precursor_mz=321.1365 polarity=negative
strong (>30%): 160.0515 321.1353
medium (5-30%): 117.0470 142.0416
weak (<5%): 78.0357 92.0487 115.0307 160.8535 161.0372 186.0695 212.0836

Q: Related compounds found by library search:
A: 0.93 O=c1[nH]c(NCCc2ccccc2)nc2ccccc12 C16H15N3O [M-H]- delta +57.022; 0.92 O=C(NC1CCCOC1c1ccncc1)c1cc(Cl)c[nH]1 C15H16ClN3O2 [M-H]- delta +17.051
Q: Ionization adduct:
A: [M-H]-
Q: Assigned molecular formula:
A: C18H18N4O2
Q: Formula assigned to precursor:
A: C18H17N4O2-
Q: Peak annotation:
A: 160.0515 C8H6N3O-; 142.0416 C8H4N3-; 117.0470 C7H5N2-
Q: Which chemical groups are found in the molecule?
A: amide; benzene ring; pyridine; pyrazole
Q: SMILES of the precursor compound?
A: O=C(NC1CCCOC1c1ccncc1)c1cccc2cn[nH]c12
Q: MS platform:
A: Bruker timsTOF Pro 2
Q: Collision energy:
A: 20/40/60 eV combined
Q: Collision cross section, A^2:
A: 185.1
